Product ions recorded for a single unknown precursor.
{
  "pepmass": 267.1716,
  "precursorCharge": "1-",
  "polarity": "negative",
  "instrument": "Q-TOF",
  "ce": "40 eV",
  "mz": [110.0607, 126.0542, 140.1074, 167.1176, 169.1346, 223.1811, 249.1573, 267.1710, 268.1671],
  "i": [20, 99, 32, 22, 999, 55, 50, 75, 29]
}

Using [M-H]-, the arithmetic 267.1716 + 1.0073 gives 268.1789 Da for M.
Searched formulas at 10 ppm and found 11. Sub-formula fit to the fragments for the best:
C14H24N2O3 +0.7 ppm, 98%
C8H25N6O2P +4.5 ppm, 96%
C7H21FN8O2 +6.4 ppm, 89%
C12H21FN6 -8.6 ppm, 82%
C12H23F3N2O +9.8 ppm, 90%
Fragment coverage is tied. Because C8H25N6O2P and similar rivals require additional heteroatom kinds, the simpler C14H24N2O3 is chosen (+0.7 ppm; RDBE 4).
Fragment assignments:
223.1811 C13H23N2O-, loss of carbon dioxide (CO2)
169.1346 C9H17N2O-, loss of C5H6O2
140.1074 C8H14NO-, loss of C6H9NO2
126.0542 C6H8NO2-, loss of C8H15NO
Suggested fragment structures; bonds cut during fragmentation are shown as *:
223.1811 *C1CCN(CC(=O)NC2CCC(C)CC2)C1
169.1346 *N(*)CC(=O)NC1CCC(C)CC1
140.1074 *C(=O)NC1CCC(C)CC1
126.0542 *CN1CCC(C(=O)O)C1
Compound: CC1CCC(NC(=O)CN2CCC(C(=O)O)C2)CC1; Formula: C14H24N2O3
